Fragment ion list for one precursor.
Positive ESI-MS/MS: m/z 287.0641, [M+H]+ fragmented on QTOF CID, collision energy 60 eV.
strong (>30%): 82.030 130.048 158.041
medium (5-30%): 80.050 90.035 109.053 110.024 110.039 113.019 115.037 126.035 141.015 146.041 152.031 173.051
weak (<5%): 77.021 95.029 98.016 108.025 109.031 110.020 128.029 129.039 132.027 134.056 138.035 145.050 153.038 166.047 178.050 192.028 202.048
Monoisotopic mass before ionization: 286.0565
Formula, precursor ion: C12H10F3N2O3+
From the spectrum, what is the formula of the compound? C12H9F3N2O3
Calc. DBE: 8
Inferred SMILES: O=C(Cc1ccon1)Nc1ccc(O)c(C(F)(F)F)c1
